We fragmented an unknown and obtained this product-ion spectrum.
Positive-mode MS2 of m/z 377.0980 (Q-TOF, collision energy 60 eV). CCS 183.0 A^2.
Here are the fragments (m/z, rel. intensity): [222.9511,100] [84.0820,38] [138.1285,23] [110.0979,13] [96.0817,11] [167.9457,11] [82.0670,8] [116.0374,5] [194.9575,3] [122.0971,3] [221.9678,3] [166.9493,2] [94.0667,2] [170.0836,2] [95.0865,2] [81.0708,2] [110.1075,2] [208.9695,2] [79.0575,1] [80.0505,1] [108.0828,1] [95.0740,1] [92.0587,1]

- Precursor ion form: [M+H]+
- What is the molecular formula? C17H21BrN4O
- Translate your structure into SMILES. C1(CN2CCC(NC(=O)c3n[nH]c4ccc(Br)cc34)CC2)CC1
- Assigned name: 5-bromo-N-[1-(cyclopropylmethyl)piperidin-4-yl]-1H-indazole-3-carboxamide
